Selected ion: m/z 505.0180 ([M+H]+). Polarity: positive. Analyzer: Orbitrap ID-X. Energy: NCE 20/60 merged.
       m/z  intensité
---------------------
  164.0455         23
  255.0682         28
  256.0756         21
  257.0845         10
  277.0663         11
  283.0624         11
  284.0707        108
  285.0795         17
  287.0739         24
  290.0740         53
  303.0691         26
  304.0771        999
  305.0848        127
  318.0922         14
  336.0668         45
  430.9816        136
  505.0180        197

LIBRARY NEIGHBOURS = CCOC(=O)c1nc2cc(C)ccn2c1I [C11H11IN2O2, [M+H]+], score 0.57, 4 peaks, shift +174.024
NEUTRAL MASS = 504.0106
FORMULA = C17H15F2IN4O4
FRAGMENTS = 430.9816 C14H10F2IN4O2+; 305.0848 C14H11F2N4O2+
GROUPS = alcohol, aniline nitrogen, benzene ring, pyridine, pyrimidine, aryl fluoride
SMILES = O=c1c(F)c(Nc2ccc(I)cc2F)c2c(=O)n(CC(O)CO)cnc2n1C
